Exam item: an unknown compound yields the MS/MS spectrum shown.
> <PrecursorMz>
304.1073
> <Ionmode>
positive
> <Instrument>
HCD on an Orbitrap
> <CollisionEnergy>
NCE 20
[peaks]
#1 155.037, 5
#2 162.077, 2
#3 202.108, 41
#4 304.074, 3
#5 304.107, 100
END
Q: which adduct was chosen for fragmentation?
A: [M+H]+
Q: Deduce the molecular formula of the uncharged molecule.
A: C13H14ClN7
Q: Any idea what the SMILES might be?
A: Cc1nnc2c(N3CC(Cn4cc(Cl)cn4)C3)nccn12
